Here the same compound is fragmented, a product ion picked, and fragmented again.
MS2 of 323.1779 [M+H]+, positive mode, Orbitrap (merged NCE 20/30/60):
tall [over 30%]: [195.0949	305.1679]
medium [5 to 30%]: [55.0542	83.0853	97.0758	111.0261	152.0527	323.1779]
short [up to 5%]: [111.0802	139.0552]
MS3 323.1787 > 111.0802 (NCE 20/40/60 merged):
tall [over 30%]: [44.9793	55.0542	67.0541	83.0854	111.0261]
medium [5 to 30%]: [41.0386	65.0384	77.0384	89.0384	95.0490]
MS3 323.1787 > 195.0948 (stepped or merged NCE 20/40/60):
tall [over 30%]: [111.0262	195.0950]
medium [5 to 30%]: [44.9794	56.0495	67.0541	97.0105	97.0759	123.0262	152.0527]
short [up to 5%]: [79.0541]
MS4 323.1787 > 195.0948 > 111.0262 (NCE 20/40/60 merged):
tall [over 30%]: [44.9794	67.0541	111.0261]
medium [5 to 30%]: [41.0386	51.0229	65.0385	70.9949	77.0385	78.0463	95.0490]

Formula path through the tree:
C17H27N2O2S+ -(C10H16N2OS)-> C7H11O+
C17H27N2O2S+ -(C7H12O2)-> C10H15N2S+ -(C4H8N2)-> C6H7S+
1. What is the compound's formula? C17H26N2O2S
2. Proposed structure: O=C(CC1CCCC1)N1CCN(CC(O)c2cccs2)CC1
